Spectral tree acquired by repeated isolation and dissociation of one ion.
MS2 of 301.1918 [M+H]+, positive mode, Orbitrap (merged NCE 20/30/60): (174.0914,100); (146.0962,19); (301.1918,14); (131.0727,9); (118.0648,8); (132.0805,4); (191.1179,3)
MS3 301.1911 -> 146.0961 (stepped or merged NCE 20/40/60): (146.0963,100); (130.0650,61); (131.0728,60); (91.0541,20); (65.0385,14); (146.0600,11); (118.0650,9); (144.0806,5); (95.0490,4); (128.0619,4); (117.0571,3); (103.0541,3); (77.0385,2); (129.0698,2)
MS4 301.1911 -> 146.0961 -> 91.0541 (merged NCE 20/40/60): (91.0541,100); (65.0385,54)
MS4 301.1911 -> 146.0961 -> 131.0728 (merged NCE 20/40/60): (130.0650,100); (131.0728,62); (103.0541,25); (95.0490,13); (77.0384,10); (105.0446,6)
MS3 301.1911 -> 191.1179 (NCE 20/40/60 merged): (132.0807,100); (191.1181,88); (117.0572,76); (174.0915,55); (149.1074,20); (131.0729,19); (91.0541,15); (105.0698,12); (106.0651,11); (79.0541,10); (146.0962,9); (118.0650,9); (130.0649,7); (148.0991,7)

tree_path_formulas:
C18H25N2O2+ -(C8H13NO2)-> C10H12N+ -(C3H5N)-> C7H7+
C18H25N2O2+ -(C8H13NO2)-> C10H12N+ -(CH3)-> C9H9N+
C18H25N2O2+ -(C7H10O)-> C11H15N2O+
Formula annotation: C18H24N2O2
Proposed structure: C1CCC(C(=O)NC2CC(=O)N(c3ccc(C)cc3)C2)CC1
